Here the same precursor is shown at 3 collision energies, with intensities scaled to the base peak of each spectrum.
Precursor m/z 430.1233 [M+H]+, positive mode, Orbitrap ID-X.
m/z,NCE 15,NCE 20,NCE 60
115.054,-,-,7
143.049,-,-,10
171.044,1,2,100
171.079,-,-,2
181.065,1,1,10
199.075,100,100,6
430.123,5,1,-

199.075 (C13H11O2+) rules the low-energy spectrum, and 171.044 (C11H7O2+) rules the high-energy one.
Question: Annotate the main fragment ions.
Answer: 199.075 C13H11O2+, 171.044 C11H7O2+, 143.049 C10H7O+
Question: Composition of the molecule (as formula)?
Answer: C21H20FN3O4S
Question: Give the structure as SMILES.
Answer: CCOc1ccc2ccccc2c1C(=O)Nc1cc2c(cc1F)N(C)S(=O)(=O)N2C
